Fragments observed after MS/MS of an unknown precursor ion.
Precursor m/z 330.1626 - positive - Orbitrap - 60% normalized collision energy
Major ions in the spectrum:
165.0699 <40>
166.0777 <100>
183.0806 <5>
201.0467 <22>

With [M+H]+ as the ion type, we get M = 330.1626 - 1.0073 = 329.1553.
There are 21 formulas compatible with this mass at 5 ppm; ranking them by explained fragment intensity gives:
C10H27N5O3S2 -0.6 ppm, 100%
C20H24ClNO +2.1 ppm, 100%
C19H24NO2P +2.6 ppm, 100%
C20H24ClNO and C10H27N5O3S2 explain the fragments about equally well. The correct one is C20H24ClNO (+2.1 ppm, RDBE 9).
Product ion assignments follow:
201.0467 C13H10Cl+, loss of C7H15NO
183.0806 C13H11O+, loss of C7H14ClN
166.0777 C13H10+, loss of C7H15ClNO
165.0699 C13H9+, loss of C7H16ClNO
Assign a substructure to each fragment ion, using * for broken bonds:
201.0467 *C(c1ccccc1)c1ccc(Cl)cc1
183.0806 *OC(c1ccccc1)c1ccc(*)cc1
166.0777 *c1ccc(C(*)c2ccccc2)cc1
165.0699 *c1ccc(C(*)c2ccccc2)cc1
Here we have cloperastine, C20H24ClNO, whose SMILES is Clc1ccc(C(OCCN2CCCCC2)c2ccccc2)cc1.
Molecule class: Diphenylmethanes
